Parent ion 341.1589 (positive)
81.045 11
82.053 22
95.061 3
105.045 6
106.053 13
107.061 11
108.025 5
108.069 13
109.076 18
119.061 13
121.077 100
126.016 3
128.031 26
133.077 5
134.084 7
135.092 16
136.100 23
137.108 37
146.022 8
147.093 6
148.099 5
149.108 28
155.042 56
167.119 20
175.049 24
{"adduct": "[M+H]+", "formula": "C16H19F3N4O", "groups": "pyridine; imidazole; trifluoromethyl", "smiles": "CCn1ccnc1C1OCCC1CNc1cccc(C(F)(F)F)n1", "name": "N-{[(2R,3S)-2-(1-ethyl-1H-imidazol-2-yl)oxolan-3-yl]methyl}-6-(trifluoromethyl)pyridin-2-amine", "instrument": "Bruker timsTOF Pro 2", "collision_energy": "60 eV", "ccs": "168.6"}
